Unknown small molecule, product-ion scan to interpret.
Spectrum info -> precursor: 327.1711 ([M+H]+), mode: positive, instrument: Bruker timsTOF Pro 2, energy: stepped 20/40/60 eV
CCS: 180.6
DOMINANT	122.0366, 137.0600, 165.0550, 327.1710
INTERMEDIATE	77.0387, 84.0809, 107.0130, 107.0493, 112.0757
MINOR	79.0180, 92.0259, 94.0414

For [M+H]+ the neutral molecule weighs 327.1711 - 1.0073 = 326.1638.
Even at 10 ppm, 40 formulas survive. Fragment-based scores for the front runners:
C16H23FN2O4 -1.1 ppm, 100%
C19H22N2O3 +2.4 ppm, 100%
C17H27O4P -2.7 ppm, 94%
C16H26N2O3S -7.9 ppm, 100%
Equal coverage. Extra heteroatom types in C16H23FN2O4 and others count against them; C19H22N2O3 stands (+2.4 ppm, RDBE 10).
Which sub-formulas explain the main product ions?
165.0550 C9H9O3+, loss of C10H14N2
137.0600 C8H9O2+, loss of C11H14N2O
122.0366 C7H6O2+, loss of C12H17N2O
107.0493 C7H7O+, loss of C12H16N2O2
77.0387 C6H5+, loss of C13H18N2O3; phenyl
Structure: COc1cc(OC)cc(C(=O)N2CCC(Nc3ccccc3)C2)c1 (C19H22N2O3).
